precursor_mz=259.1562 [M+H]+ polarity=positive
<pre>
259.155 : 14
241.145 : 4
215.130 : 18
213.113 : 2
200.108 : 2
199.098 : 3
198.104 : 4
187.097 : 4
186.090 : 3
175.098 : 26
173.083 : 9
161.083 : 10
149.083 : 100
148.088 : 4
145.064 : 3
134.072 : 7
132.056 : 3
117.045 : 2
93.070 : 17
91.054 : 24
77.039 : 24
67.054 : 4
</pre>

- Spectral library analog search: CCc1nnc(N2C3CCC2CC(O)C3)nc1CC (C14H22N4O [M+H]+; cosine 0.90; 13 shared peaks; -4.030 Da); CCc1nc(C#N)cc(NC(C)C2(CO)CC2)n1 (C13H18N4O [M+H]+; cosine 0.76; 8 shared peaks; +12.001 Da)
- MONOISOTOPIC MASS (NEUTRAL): 258.1481
- What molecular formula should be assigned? C14H18N4O
- IHD? 8
- Compound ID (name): 3-{3-hydroxy-8-azabicyclo[3.2.1]octan-8-yl}-5,6-dimethylpyridazine-4-carbonitrile
- Structure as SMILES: Cc1nnc(N2C3CCC2CC(O)C3)c(C#N)c1C
- MS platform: Bruker timsTOF Pro 2
- Which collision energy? 40 eV
- Collision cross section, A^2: 160.2
